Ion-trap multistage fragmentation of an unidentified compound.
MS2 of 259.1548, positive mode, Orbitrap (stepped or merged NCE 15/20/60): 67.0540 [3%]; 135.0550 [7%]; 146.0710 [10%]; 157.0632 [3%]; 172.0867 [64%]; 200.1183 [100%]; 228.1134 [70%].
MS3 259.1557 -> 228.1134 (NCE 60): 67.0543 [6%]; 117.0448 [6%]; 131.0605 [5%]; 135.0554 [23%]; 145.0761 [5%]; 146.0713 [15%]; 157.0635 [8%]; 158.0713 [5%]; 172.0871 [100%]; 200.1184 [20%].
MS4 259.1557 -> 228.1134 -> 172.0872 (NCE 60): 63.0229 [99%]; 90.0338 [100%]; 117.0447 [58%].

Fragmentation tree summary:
C14H19N4O+ -(CH5N)-> C13H14N3O+ -(C3H4O)-> C10H10N3+
Q: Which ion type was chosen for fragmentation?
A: [M+H]+
Q: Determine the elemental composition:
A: C14H18N4O
Q: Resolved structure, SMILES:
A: CNC(=O)C1CCCCN1c1ccc(C#N)c(C)n1
